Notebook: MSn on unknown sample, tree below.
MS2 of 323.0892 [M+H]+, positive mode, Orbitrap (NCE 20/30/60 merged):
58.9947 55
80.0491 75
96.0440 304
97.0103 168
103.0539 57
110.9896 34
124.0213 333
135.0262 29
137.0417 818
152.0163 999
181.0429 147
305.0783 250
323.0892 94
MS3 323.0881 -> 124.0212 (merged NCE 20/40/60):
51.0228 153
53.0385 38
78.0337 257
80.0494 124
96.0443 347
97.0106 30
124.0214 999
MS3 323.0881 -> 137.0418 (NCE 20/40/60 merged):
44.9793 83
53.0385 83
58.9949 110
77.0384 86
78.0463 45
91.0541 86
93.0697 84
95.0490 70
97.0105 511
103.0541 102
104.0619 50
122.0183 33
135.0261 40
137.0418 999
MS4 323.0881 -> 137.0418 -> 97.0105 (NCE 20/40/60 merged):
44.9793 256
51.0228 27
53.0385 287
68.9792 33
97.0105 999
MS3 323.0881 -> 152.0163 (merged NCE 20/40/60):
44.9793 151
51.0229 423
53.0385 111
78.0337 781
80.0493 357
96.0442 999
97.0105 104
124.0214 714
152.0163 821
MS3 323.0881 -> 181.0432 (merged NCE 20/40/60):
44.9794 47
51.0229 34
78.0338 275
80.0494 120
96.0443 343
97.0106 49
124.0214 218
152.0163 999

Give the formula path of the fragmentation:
C15H19N2O2S2+ -(C9H13NO2S)-> C6H6NS+
C15H19N2O2S2+ -(C7H10N2O2S)-> C8H9S+ -(C3H4)-> C5H5S+
C15H19N2O2S2+ -(C8H13NOS)-> C7H6NOS+
C15H19N2O2S2+ -(C7H10OS)-> C8H9N2OS+
Q: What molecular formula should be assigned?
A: C15H18N2O2S2
Q: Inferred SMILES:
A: c1ccnc(SC)c1C(=O)NCC(C)(O)Cc1ccsc1
